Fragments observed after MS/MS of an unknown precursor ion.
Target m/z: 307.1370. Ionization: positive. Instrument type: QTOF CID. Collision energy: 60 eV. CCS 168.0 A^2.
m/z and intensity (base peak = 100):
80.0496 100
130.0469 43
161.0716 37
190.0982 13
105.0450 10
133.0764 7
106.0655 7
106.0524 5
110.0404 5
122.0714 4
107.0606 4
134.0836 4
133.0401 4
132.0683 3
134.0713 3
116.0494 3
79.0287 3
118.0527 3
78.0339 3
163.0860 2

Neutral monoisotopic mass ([M+H]+): 307.1370 - 1.0073 = 306.1297 Da
Formula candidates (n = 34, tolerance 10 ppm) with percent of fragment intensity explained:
C10H14N10O2 -1.3 ppm, 74%
C15H16F2N4O +1.7 ppm, 92%
C12H17F3N4O2 -2.1 ppm, 72%
C8H13F3N10 +6.7 ppm, 77%
Note: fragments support C15H16F2N4O best. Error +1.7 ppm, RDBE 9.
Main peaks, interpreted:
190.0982 C10H12N3O+, loss of C5H5F2N
161.0716 C9H9N2O+, loss of C6H8F2N2
133.0764 C8H9N2+, loss of C7H8F2N2O
130.0469 C6H6F2N+, loss of C9H11N3O
122.0714 C6H8N3+, loss of C9H9F2NO
110.0404 C6H5FN+, loss of C9H12FN3O
106.0524 C6H6N2+, loss of C9H11F2N2O
105.0450 C6H5N2+, loss of C9H12F2N2O
80.0496 C5H6N+, loss of C10H11F2N3O
Pieces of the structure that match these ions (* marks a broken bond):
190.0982 *CNc1ccc(N2CCCC2=O)cn1
161.0716 *c1ccc(N2CCCC2=O)cn1
130.0469 *Cc1cccn1C(F)F
106.0524 *CNc1ccc(*)cn1
Our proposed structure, O=C1CCCN1c1ccc(NCc2cccn2C(F)F)nc1, matches the formula C15H16F2N4O.
